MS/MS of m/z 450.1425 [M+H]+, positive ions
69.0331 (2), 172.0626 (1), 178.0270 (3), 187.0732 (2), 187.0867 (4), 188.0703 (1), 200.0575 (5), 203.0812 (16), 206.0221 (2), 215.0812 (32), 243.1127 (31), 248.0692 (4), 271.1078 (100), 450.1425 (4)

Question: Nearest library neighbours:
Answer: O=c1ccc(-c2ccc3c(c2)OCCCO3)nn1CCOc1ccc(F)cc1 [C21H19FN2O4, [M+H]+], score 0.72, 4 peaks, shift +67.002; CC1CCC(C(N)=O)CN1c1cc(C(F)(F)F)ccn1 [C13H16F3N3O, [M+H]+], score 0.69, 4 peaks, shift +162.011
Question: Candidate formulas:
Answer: C16H21F2N5O8 (-1.3 ppm), C23H29ClNO2PS (+1.6 ppm), C22H19F4N3O3 (-2.3 ppm), C11H25ClFN9O5S (-4.4 ppm); 120 CHNOPSFCl formulas within 5 ppm
Question: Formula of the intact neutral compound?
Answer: C22H19F4N3O3
Question: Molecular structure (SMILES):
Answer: C(CC(=O)Nc1ccc(F)c(C(F)(F)F)c1)Cn1nc(-c2ccc(OC)cc2)ccc1=O
Question: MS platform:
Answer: Orbitrap ID-X
Question: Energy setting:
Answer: merged NCE 20/30/60
